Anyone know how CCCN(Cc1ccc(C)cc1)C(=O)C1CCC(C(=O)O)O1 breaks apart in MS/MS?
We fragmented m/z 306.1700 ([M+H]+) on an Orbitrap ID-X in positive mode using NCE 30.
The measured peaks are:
72.081 / 6 = C4H10N+
105.070 / 100 = C8H9+
161.096 / 18 = C11H13O+
260.165 / 5 = C16H22NO2+
